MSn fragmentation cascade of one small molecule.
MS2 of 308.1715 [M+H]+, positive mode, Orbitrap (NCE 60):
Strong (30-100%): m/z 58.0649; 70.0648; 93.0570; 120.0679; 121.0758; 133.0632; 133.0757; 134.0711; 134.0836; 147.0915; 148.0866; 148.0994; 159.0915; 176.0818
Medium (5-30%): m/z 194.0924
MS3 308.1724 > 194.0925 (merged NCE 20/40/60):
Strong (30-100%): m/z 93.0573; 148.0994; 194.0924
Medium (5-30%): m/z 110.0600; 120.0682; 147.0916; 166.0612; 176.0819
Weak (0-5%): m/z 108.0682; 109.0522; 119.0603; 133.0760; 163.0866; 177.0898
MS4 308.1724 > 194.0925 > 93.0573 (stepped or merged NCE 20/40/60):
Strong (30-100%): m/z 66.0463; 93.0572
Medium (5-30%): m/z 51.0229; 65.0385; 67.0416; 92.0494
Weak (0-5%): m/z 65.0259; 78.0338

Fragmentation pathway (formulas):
C14H22N5O3+ -(C5H10N2O)-> C9H12N3O2+ -(C3H5N2O2)-> C6H7N+
Q: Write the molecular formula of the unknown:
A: C14H21N5O3
Q: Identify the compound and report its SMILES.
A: c1cnc(N2CCCN(CC(=O)NC)CC2)c([N+](=O)[O-])c1C
